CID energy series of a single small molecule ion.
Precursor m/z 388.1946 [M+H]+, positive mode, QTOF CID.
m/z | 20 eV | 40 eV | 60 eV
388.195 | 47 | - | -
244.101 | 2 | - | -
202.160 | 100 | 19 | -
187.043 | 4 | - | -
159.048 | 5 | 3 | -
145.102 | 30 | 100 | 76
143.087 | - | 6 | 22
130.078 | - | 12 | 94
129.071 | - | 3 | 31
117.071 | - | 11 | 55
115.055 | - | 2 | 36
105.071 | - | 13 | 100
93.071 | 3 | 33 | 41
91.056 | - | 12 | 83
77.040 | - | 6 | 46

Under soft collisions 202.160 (C14H20N+) leads; under hard collisions 105.071 (C8H9+) leads.
fragments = 202.160 C14H20N+, 145.102 C11H13+, 143.087 C11H11+, 130.078 C10H10+, 129.071 C10H9+, 117.071 C9H9+, 115.055 C9H7+, 105.071 C8H9+
formula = C22H29NO3S
smiles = C1(N(C(=O)C2CC23CCS(=O)(=O)CC3)C2CC2)CC(c2ccccc2C)C1
